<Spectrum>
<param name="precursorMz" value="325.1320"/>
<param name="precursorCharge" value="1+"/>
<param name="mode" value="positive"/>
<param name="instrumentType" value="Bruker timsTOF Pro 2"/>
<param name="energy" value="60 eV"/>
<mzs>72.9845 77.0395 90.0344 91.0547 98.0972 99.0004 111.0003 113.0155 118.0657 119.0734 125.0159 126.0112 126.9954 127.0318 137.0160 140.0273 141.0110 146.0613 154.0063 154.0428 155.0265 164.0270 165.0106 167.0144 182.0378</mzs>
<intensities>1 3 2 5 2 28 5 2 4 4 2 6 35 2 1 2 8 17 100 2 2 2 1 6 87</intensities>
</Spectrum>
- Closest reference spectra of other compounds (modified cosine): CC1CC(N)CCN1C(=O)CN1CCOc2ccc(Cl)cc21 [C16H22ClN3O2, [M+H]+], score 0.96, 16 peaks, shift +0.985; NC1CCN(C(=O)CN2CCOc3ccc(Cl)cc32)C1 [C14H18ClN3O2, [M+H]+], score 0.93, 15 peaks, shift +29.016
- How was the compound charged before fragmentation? [M+H]+
- Molecular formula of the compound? C16H21ClN2O3
- Notable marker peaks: 77.0395 = phenyl
- Can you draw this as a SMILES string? CN(CC1(CO)CC1)C(=O)CN1CCOc2ccc(Cl)cc21
